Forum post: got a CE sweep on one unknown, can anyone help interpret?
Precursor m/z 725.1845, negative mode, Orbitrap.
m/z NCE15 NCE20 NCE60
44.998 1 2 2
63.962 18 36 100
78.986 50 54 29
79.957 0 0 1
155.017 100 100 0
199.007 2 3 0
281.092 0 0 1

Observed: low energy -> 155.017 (C7H7O2S-) base peak; high energy -> 63.962 (O2S-) base peak.
{"adduct": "[M+HCOO]-", "fragments": "155.017 C7H7O2S-; 78.986 CH3O2S-; 63.962 O2S-", "formula": "C34H36N2O9S2", "smiles": "COC(=O)CN(c1ccc(CN(c2ccc(OCc3ccc(C)cc3)c(C(=O)OC)c2)S(=O)(=O)Cc2ccccc2)cc1)S(C)(=O)=O", "name": "PTP1B-IN-2"}
